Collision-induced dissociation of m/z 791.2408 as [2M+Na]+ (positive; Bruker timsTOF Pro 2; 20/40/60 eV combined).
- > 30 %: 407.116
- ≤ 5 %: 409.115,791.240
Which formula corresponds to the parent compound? C19H20N4O3S.
